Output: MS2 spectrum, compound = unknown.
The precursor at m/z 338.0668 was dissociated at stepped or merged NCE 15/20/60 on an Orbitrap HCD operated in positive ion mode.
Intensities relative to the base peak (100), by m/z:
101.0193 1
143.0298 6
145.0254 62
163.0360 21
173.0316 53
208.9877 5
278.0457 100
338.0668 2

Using [M+H]+, the arithmetic 338.0668 - 1.0073 gives 337.0595 Da for M.
Formula: C13H14F3NO4S, -0.1 ppm, RDBE 6 (one of 47 candidates at 5 ppm).
Assigned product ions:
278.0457 C11H11F3NO2S+, loss of acetic acid (C2H4O2)
208.9877 C7H4F3O2S+, loss of C6H11NO2
145.0254 C7H4F3+, loss of C6H11NO4S
Match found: C13H14F3NO4S / c1(S(=O)(=O)N2CCCC2CC(=O)O)cccc(C(F)(F)F)c1
